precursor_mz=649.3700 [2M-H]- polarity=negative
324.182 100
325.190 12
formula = C17H27NO5
fragments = 324.182 C17H26NO5-
instrument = Bruker timsTOF Pro 2
collision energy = 20 eV
ccs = 253.0
